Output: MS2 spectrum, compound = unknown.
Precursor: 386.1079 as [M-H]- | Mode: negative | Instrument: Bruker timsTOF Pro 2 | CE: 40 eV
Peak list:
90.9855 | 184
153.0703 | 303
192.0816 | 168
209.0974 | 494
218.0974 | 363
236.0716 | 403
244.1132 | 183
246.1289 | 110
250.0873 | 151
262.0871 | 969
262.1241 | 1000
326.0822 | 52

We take [M-H]-, so the intact neutral weighs 386.1079 + 1.0073 = 387.1152 Da.
Taking C20H21NO5S from the 134 candidates at 10 ppm (+2.9 ppm error, RDBE 11).
Working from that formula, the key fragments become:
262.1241 C18H16NO-, loss of C2H4O4S
262.0871 C17H12NO2-, loss of C3H8O3S
236.0716 C15H10NO2-, loss of C5H10O3S
218.0974 C16H12N-, loss of C4H8O5S
153.0703 C12H9-, loss of C8H11NO5S
Observed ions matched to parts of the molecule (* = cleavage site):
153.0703 *c1ccc(-c2ccccc2)cc1
Best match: methyl 4-{[1,1'-biphenyl]-4-amido}-1,1-dioxo-1lambda6-thiane-4-carboxylate (C20H21NO5S), SMILES C1CC(NC(=O)c2ccc(-c3ccccc3)cc2)(C(=O)OC)CCS1(=O)=O
